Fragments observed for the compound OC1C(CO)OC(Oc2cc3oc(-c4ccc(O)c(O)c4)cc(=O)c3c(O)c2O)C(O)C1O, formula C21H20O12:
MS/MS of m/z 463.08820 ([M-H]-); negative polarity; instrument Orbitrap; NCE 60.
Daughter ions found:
above 30% of base peak: 300.02747 [C15H8O7-], 301.03546 [C15H9O7-] | 5-30%: 136.98746, 216.04242, 228.04233 | below 5%: 65.00271 [C4HO-], 200.04753, 201.01900 [C11H5O4-], 227.03453, 255.02995 [C14H7O5-], 283.02502 [C15H7O6-], 299.01959 [C15H7O7-]
